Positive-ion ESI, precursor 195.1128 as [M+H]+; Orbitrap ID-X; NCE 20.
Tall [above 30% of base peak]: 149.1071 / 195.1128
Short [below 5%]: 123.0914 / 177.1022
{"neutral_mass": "194.1055", "candidate_formulas": "C10H14N2O2 (0.0 ppm), C5H15ClN6 (+4.4 ppm)", "formula": "C10H14N2O2", "fragments": "149.1071 C9H13N2+", "neutral_losses": "CH2O2 (formic acid (or H2O + CO)) to 149.1071", "smiles": "CC1CCCn2c(CC(=O)O)cnc21"}
